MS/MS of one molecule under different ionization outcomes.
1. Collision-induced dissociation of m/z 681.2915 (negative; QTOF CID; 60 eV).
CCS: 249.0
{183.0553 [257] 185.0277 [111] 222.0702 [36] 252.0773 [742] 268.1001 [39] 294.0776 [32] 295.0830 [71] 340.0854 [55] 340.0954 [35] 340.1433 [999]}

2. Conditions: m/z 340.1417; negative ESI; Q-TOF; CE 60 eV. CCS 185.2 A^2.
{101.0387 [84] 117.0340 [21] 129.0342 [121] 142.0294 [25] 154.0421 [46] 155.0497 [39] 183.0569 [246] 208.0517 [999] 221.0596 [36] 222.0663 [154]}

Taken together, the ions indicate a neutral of 341.1494 from 681.2915 as [2M-H]-; 341.1490 from 340.1417 as [M-H]-.
formula: C17H19N5O3
fragments: from the [2M-H]- precursor, 340.1433 C17H18N5O3-, 295.0830 C15H11N4O3-, 252.0773 C14H10N3O2-, 183.0553 C11H7N2O-
smiles: O=C(NCCNC(=O)N(C)C)c1c[nH]nc1-c1cc2ccccc2o1
